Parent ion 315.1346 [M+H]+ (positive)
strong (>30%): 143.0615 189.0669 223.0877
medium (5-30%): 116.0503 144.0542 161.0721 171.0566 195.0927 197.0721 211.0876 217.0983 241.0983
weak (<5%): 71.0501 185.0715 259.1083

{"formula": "C17H18N2O4", "fragments": "223.0877 C14H11N2O+, 189.0669 C10H9N2O2+, 143.0615 C9H7N2+", "smiles": "CCOC(=O)c1cc(NC(=O)C2CCCO2)c2ccccc2n1", "instrument": "Bruker timsTOF Pro 2", "collision_energy": "40 eV", "ccs": "174.5"}
